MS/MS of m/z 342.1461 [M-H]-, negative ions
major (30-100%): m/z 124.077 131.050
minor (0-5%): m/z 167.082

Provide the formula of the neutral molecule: C18H21N3O4. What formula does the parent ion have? C18H20N3O4-. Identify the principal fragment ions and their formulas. 167.082 C8H11N2O2-; 131.050 C9H7O-; 124.077 C7H10NO-. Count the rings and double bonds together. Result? 10. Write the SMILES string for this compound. C(N)(=O)NC(=O)C1CCC(NC(=O)c2cc3cccc(C)c3o2)CC1. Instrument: Bruker timsTOF Pro 2. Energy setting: 40 eV. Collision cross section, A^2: 198.0.
